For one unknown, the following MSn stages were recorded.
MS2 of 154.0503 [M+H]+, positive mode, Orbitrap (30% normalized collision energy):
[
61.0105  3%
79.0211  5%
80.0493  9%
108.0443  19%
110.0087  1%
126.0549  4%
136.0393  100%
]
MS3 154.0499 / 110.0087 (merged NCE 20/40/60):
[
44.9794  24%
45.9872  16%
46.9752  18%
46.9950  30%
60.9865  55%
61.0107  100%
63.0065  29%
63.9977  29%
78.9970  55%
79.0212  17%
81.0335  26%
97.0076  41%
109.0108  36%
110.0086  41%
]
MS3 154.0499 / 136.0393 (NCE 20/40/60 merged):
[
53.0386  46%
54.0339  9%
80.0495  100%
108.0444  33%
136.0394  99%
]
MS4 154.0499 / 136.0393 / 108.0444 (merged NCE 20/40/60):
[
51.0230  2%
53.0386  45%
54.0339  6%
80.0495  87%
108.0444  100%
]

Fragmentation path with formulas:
C7H8NO3+, minus H2O gives C7H6NO2+, minus CO gives C6H6NO+
Formula: C7H7NO3
Class: Benzene and substituted derivatives / Benzoic acids and derivatives
Np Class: Amino acids and Peptides / Small peptides
Smiles: OC(=O)c1cccc(O)c1N
Name: 2-Amino-3-hydroxybenzoic acid
Reported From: Homo sapiens, Streptomyces chartreusis, Streptomyces antibioticus
